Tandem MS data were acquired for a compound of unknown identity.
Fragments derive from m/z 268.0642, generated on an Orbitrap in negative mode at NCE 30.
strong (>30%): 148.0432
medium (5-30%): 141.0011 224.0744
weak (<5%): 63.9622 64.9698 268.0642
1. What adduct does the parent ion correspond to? [M-H]-
2. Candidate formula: C12H15NO4S
3. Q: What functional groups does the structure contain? carboxylic acid, sulfonamide, benzene ring, piperidine
4. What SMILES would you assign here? O=C(O)c1cccc(S(=O)(=O)N2CCCCC2)c1
